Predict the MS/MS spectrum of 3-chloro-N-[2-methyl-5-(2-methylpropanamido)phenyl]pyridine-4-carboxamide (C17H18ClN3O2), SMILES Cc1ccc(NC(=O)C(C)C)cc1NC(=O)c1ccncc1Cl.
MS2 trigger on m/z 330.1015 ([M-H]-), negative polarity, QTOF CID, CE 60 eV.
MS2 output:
mz,intensity,formula
147.0562,999,C8H7N2O-
148.0420,32,
173.0367,41,
186.0405,60,
199.0844,31,
201.0671,178,C11H9N2O2-
217.0983,460,C12H13N2O2-
Ion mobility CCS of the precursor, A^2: 182.7
